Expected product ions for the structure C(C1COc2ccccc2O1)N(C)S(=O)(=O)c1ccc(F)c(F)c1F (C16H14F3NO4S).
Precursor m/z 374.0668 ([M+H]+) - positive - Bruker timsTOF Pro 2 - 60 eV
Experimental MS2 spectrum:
# abundant (above 30% of base peak)
131.011, 147.006
# less abundant (5-30%)
159.017, 121.029, 91.054, 81.014, 119.011, 194.974, 77.039, 147.044, 136.053
# low abundance (below 5%)
95.049
CCS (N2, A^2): 164.0
